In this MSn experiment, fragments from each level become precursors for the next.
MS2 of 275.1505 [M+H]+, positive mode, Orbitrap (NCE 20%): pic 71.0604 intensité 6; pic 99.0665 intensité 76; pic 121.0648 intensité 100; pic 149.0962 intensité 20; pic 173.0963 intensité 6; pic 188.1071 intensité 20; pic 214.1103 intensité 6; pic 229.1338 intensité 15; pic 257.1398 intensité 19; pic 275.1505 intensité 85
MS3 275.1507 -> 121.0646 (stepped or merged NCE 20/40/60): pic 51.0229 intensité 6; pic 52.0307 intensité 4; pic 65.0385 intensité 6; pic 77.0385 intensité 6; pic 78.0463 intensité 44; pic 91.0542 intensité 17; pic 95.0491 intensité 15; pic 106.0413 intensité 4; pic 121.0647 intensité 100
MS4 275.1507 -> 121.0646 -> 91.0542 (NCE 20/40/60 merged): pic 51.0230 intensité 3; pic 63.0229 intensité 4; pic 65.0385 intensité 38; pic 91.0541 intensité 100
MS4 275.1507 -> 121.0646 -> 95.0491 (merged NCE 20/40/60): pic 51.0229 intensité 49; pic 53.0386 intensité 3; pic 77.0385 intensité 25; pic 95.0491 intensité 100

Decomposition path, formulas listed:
C14H19N4O2+ -(C6H10N4O)-> C8H9O+ -(CH2O)-> C7H7+
C14H19N4O2+ -(C6H10N4O)-> C8H9O+ -(C2H2)-> C6H7O+
- Elemental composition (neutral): C14H18N4O2
- Proposed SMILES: COc1ccc(CC(C)C(=O)Nc2cn(C)nn2)cc1
